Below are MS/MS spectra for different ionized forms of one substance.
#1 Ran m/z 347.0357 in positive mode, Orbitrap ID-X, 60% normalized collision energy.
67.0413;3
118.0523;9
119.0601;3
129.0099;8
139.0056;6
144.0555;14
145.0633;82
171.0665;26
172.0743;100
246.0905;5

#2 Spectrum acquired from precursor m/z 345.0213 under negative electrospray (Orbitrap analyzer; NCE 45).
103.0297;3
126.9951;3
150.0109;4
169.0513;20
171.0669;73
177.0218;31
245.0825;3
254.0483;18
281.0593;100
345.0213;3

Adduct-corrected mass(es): 346.0284 from 347.0357 as [M+H]+, 346.0286 from 345.0213 as [M-H]-.
FORMULA: C15H11ClN4O2S
FRAGMENTS: from the [M+H]+ precursor, 172.0743 C9H8N4+; 171.0665 C9H7N4+
SMILES: c1ccc(S(=O)(=O)Nc2ccc(-c3cncnc3)cn2)cc1Cl
